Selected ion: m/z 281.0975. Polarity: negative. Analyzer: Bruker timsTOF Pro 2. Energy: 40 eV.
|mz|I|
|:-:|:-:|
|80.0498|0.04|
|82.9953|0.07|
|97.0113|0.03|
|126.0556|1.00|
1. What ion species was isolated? [M-H]-
2. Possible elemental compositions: C10H16F6O2 (-2.4 ppm), C13H18N2O3S (+3.4 ppm), C13H18F4S (-6.2 ppm); 31 CHNOPSFCl formulas within 10 ppm
3. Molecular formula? C13H18N2O3S
4. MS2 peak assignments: 126.0556 C6H8NO2-; 97.0113 C5H5S-; 82.9953 C4H3S-; 80.0498 C5H6N-
5. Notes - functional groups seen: carboxylic acid; amide; tertiary amine; pyrrolidine; thiophene
6. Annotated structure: CN(Cc1cccs1)C(=O)CN1CCCC1C(=O)O
